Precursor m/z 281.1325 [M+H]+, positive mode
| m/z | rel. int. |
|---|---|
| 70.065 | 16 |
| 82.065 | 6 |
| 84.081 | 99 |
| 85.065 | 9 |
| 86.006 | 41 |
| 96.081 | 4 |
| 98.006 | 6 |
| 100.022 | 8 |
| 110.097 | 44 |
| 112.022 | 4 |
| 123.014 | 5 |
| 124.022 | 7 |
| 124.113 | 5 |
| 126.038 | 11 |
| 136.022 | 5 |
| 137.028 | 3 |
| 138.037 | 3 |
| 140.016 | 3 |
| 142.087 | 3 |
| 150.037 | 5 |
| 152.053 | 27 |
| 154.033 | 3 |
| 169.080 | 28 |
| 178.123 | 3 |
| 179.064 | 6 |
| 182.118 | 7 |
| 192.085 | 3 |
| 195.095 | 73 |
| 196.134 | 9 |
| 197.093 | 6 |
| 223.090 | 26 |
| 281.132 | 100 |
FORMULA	C14H20N2O2S
PRECURSOR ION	C14H21N2O2S+
DIAGNOSTIC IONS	84.081 = tetrahydropyridinium (piperidine type)
SMILES	C=CCOC(C)C(=O)N1CCCCC1c1nccs1
NAME	2-(prop-2-en-1-yloxy)-1-[2-(1,3-thiazol-2-yl)piperidin-1-yl]propan-1-one
INSTRUMENT	Bruker timsTOF Pro 2
COLLISION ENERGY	stepped 20/40/60 eV
CCS	160.3
